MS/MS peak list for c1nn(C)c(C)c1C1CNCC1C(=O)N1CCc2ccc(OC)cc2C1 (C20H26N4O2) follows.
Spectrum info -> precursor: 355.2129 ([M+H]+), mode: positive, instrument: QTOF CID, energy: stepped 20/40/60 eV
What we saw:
| m/z | rel. int. | ion |
|---|---|---|
| 96.045 | 3 | C5H6NO+ |
| 109.076 | 51 | C6H9N2+ |
| 121.076 | 8 | C7H9N2+ |
| 123.092 | 11 | C7H11N2+ |
| 138.103 | 16 | C7H12N3+ |
| 147.082 | 6 | C10H11O+ |
| 150.103 | 22 | C8H12N3+ |
| 162.092 | 7 | C10H12NO+ |
| 163.087 | 15 | C9H11N2O+ |
| 164.106 | 27 | C10H14NO+ |
| 176.107 | 12 | C11H14NO+ |
| 190.087 | 4 | C11H12NO2+ |
| 192.113 | 14 | C10H14N3O+ |
| 326.186 | 14 | C19H24N3O2+ |
| 355.213 | 100 | C20H27N4O2+ |
